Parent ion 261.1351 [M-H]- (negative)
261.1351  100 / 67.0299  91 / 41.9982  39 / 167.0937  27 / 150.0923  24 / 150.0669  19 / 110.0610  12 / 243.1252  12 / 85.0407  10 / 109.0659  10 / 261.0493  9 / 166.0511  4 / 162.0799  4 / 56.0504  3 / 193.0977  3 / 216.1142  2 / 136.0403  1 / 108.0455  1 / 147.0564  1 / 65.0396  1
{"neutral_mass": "262.1430", "formula": "C13H18N4O2", "fragments": "167.0937 C7H11N4O-, 67.0299 C3H3N2-, 41.9982 CNO-", "smiles": "n1cccn1CC(C)(NC(=O)C1CC=CC1)C(N)=O", "instrument": "Orbitrap ID-X, MSn scans merged into one pseudo-MS2", "collision_energy": "merged NCE 20/30/40/60"}
